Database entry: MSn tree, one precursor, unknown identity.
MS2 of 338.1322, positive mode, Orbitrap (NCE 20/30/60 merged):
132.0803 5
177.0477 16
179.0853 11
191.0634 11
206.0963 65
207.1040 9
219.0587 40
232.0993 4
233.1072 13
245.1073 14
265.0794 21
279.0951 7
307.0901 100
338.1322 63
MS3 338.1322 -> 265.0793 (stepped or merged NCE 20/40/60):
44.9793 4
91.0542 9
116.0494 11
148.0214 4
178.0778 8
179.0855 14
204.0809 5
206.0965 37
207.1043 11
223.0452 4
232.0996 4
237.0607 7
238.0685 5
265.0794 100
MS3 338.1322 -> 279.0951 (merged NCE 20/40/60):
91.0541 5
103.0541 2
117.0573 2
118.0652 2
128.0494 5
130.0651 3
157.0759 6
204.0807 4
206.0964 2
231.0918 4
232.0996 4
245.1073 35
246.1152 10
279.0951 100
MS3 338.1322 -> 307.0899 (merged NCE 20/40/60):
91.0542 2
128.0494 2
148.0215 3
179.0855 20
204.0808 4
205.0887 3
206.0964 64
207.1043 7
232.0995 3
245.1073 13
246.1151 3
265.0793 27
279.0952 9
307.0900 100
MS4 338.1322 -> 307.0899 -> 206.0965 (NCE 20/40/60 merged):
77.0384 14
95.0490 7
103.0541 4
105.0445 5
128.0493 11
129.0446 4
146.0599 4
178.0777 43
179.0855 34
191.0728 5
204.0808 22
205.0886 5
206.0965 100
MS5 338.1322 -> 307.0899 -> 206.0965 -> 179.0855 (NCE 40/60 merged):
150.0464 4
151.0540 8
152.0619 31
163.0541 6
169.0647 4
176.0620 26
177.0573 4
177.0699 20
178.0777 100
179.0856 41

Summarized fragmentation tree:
C19H20N3OS+ -(C3H7NO)-> C16H13N2S+
C19H20N3OS+ -(C2H5NO)-> C17H15N2S+
C19H20N3OS+ -(CH5N)-> C18H15N2OS+
What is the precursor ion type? [M+H]+
Formula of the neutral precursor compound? C19H19N3OS
Canonical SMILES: CNC(=O)CSc1ncc(-c2ccccc2)n1-c1ccccc1C
